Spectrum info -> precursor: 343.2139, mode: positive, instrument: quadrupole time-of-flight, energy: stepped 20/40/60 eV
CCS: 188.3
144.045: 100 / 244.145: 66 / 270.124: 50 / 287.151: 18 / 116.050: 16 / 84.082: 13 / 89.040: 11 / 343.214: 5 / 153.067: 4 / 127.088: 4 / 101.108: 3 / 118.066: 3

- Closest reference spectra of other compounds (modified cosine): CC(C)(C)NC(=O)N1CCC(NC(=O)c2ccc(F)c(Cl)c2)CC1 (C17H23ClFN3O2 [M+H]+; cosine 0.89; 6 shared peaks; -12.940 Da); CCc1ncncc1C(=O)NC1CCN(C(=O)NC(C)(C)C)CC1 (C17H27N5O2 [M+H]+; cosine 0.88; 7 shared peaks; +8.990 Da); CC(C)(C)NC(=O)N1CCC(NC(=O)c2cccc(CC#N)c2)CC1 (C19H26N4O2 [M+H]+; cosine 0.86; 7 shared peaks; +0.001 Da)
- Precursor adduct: [M+H]+
- Which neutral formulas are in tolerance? C9H27FN10OS (-2.3 ppm), C19H26N4O2 (+3.1 ppm), C16H30ClF3N2 (+4.9 ppm), C24H26N2 (-8.7 ppm); 32 CHNOPSFCl formulas within 10 ppm
- Determine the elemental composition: C19H26N4O2
- In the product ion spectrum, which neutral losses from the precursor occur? C4H8 (butene) to 287.151
- Characteristic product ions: 84.082 = tetrahydropyridinium (piperidine type)
- Number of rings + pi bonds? 9
- Structure, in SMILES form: CC(C)(C)NC(=O)N1CCC(NC(=O)c2cc3ccccc3[nH]2)CC1
